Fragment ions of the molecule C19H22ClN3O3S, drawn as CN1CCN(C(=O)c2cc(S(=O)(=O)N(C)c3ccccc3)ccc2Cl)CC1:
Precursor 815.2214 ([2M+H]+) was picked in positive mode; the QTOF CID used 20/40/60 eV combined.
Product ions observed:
99.0923:23[C5H11N2+] 107.0734:31[C7H9N+] 365.0722:85[C17H18ClN2O3S+] 408.1146:999[C19H23ClN3O3S+]
